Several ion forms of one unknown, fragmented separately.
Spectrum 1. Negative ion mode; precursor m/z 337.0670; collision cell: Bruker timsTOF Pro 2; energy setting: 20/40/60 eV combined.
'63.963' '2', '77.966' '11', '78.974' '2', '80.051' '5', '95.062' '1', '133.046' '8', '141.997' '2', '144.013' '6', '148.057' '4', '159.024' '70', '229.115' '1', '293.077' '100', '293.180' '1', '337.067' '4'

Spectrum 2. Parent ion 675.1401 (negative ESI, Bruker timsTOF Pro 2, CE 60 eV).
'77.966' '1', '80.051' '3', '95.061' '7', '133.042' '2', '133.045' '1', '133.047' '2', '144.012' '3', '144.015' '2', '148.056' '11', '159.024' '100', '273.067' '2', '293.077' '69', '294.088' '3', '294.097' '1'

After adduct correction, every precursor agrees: 338.0743 from 337.0670 as [M-H]-, 338.0737 from 675.1401 as [2M-H]-.
Which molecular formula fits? C15H15FN2O4S. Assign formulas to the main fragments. from the [2M-H]- precursor, 148.056 C9H7FN-. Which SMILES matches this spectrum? Cn1cc(S(=O)(=O)NC2CCc3cc(F)ccc32)cc1C(=O)O.
